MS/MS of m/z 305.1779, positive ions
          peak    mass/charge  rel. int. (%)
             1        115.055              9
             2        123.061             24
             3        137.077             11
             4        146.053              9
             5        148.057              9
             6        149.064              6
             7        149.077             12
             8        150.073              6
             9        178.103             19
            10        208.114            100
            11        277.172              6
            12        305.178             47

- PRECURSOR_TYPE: [M+H]+
- Molecular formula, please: C16H21FN4O
- Annotate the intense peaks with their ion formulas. 208.114 C12H15FNO+; 178.103 C11H13FN+; 149.077 C10H10F+; 137.077 C9H10F+; 123.061 C8H8F+
- Identify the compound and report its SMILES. CCn1nncc1CN1CCOC(c2ccc(F)c(C)c2)C1
- Instrument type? Bruker timsTOF Pro 2
- Energy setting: stepped 20/40/60 eV
- CCS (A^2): 179.7
